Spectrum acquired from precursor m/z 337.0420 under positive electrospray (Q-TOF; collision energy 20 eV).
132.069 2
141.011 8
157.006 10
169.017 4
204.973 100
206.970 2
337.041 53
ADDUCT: [M+H]+
CANDIDATE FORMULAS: C11H6F2N8OS (-1.8 ppm), C13H7ClF2N6O (+2.8 ppm), C15H13ClN2O3S (+3.5 ppm), C11H12O12 (+5.5 ppm); 122 CHNOPSFCl formulas within 10 ppm
FORMULA: C15H13ClN2O3S
SMILES: c1cccc2nc(C)n(S(=O)(=O)c3ccc(Cl)c(OC)c3)c12
NAME: 1-(4-chloro-3-methoxybenzenesulfonyl)-2-methyl-1H-1,3-benzodiazole
